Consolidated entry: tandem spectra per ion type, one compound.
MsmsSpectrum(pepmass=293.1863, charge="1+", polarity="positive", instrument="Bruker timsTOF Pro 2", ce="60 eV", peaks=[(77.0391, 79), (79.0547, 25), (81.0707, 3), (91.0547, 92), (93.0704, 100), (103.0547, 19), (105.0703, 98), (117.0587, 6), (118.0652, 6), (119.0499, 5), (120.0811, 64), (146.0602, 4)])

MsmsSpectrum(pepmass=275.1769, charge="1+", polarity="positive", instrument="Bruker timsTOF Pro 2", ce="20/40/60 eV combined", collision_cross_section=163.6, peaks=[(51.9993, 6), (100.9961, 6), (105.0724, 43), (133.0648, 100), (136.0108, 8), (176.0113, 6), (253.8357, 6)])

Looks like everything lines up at 292.1790 from 293.1863 as [M+H]+; 292.1802 from 275.1769 as [M+H-H2O]+ neutral.
Question: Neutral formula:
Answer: C16H24N2O3
Question: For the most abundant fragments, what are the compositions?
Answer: from the [M+H-H2O]+ precursor, 133.0648 C9H9O+
Question: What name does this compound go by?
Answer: 3-{[2-(methoxymethyl)phenyl]methyl}-1-(2-methyloxan-4-yl)urea
Question: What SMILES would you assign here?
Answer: CC1CC(NC(=O)NCc2ccccc2COC)CCO1
